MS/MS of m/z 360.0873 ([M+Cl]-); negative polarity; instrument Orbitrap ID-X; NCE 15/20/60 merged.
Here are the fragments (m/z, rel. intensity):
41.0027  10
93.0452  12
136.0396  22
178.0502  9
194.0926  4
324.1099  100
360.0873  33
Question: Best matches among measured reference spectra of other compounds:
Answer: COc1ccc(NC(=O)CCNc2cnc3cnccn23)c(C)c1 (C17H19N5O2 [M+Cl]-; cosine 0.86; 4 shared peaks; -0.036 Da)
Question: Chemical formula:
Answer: C16H15N5O3
Question: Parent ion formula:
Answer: C16H15ClN5O3-
Question: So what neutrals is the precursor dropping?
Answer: ClH (hydrogen chloride) to 324.1099
Question: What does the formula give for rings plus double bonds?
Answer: 12
Question: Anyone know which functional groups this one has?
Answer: amide; benzene ring; imidazole
Question: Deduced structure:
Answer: O=C(CCNc1cnc2cnccn12)Nc1ccc2c(c1)OCO2
Question: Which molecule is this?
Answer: N-(2H-1,3-BENZODIOXOL-5-YL)-3-({IMIDAZO[1,2-A]PYRAZIN-3-YL}AMINO)PROPANAMIDE
